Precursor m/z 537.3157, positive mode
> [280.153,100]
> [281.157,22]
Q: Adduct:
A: [2M+Na]+
Q: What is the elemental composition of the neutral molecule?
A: C13H23NO4
Q: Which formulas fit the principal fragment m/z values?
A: 280.153 C13H23NNaO4+
Q: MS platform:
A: Bruker timsTOF Pro 2
Q: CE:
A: 40 eV
Q: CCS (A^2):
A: 235.4
